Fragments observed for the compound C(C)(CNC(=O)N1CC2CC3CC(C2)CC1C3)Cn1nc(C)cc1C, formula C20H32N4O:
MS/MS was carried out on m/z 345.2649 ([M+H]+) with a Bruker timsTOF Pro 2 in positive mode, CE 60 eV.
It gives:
249.197 (98); 194.130 (436); 178.123 (267); 152.144 (426); 151.124 (683); 150.128 (190); 135.117 (727); 133.102 (63); 121.102 (73); 109.076 (319); 107.086 (311); 105.070 (60); 97.076 (999); 95.061 (38); 93.070 (530); 91.054 (186); 81.070 (142); 79.054 (333); 77.039 (151); 67.054 (143)
CCS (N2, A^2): 189.5
